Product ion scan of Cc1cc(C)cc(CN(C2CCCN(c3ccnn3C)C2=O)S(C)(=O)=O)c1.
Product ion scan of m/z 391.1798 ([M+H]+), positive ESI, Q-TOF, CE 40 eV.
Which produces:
strong (>30%): 110.0719 119.0863 193.1088
medium (5-30%): 123.0795 148.0435 150.1032 165.1141 174.1286 175.1357 213.1388 311.1858 391.1802
weak (<5%): 70.0654 91.0551 160.1124 161.1200 162.1284 214.1369 283.1913 363.1871
CCS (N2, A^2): 195.4
